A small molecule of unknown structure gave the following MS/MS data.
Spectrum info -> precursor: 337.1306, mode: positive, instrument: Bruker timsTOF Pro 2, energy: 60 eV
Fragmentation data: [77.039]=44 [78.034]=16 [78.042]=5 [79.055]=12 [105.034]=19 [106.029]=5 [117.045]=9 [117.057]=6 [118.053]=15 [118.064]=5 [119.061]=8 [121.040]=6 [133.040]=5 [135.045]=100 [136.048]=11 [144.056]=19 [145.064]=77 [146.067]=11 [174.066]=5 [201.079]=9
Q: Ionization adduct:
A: [M+H]+
Q: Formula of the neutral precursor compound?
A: C18H16N4O3
Q: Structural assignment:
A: CN(Cc1ccc2c(c1)OCO2)C(=O)c1ccc(-n2cccn2)nc1
